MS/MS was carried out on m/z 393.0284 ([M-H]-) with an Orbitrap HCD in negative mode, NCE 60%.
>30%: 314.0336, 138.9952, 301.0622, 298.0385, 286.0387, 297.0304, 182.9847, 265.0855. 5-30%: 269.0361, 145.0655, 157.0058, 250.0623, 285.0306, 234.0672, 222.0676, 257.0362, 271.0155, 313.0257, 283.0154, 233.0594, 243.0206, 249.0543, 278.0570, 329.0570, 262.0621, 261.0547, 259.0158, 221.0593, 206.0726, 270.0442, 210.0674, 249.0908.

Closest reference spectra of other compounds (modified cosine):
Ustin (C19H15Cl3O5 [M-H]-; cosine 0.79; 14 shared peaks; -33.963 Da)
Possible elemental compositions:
C11H7FN10O4S (+0.1 ppm), C11H13ClF2N8S2 (-1.1 ppm), C16H15ClF3O4P (+2.1 ppm), C19H16Cl2O5 (-4.6 ppm); 121 CHNOPSFCl formulas within 5 ppm
Formula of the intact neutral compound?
C19H16Cl2O5
Which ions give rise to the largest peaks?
314.0336 C17H11ClO4-, 313.0257 C17H10ClO4-, 301.0622 C17H14ClO3-, 298.0385 C17H11ClO3-, 182.9847 C8H4ClO3-, 157.0058 C7H6ClO2-, 145.0655 C10H9O-, 138.9952 C7H4ClO-
Any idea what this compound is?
Ustin II
Structural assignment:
CC=C(C)c1c(Cl)c(O)c(C)c2c1Oc1cc(O)c(Cl)c(C)c1C(=O)O2
